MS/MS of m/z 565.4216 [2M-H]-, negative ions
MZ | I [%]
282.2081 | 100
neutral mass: 283.2147
formula: C16H29NO3
instrument: Bruker timsTOF Pro 2
collision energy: 20 eV
ccs: 253.9
